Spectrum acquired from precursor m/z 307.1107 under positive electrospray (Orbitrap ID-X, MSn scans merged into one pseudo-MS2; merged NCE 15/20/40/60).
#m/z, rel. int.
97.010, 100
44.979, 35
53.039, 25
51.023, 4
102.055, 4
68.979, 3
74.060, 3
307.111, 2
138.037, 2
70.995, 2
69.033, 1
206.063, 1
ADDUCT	[M+H]+
NEUTRAL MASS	306.1038
FORMULA	C15H18N2O3S
SMILES	O(C)CCN(Cc1ccsc1)C(=O)c1cc(C2CC2)on1
